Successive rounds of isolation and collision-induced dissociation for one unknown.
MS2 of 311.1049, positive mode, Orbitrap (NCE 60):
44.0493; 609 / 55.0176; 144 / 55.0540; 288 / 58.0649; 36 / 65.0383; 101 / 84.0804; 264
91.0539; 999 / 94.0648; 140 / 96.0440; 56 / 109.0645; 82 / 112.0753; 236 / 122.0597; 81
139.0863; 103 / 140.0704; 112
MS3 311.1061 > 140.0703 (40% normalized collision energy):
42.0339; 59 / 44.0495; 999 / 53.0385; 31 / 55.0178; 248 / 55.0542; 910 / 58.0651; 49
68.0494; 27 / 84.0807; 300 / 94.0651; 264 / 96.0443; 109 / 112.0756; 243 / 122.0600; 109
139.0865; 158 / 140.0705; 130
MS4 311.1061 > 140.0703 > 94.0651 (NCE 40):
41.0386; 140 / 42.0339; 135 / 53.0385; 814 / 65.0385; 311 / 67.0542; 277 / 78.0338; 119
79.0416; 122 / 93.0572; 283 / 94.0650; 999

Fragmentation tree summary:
C14H19N2O4S+ -(C7H9NO2S)-> C7H10NO2+ -(CH2O2)-> C6H8N+
Question: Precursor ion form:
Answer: [M+H]+
Question: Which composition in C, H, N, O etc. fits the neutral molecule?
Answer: C14H18N2O4S
Question: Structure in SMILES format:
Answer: Cc1ccccc1S(=O)(=O)NC(=O)C1CCN(C)C(=O)C1
